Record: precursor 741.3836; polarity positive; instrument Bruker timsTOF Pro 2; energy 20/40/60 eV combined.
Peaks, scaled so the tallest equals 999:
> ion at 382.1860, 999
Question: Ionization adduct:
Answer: [2M+Na]+
Question: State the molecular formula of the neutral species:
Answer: C18H25N5O3
Question: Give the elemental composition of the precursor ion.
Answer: C36H50N10NaO6+
